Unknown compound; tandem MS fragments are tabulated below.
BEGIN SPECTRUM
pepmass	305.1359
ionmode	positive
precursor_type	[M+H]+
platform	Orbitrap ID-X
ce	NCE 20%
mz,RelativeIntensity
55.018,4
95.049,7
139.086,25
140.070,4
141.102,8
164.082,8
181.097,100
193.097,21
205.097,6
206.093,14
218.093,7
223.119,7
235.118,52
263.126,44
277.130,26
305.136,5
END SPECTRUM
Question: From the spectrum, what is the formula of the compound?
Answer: C13H16N6O3
Question: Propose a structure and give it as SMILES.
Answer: COc1ccc(NC(C)=O)cc1NC(=O)CCn1cnnn1
